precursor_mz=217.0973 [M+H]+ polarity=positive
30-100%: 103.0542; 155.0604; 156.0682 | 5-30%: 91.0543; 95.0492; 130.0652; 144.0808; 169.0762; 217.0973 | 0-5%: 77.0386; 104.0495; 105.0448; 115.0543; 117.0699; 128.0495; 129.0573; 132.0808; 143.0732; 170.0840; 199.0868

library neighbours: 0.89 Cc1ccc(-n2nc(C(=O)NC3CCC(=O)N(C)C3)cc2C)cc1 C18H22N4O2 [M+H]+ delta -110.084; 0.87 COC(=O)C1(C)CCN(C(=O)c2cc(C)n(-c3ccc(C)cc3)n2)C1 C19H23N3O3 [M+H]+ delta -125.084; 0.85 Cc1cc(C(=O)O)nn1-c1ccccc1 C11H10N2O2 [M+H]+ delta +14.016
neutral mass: 216.0899
formula: C12H12N2O2
fragments: 169.0762 C11H9N2+; 156.0682 C10H8N2+; 155.0604 C10H7N2+; 91.0543 C7H7+
smiles: Cc1ccc(-n2nc(C(=O)O)cc2C)cc1
instrument: Orbitrap ID-X
collision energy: NCE 60%
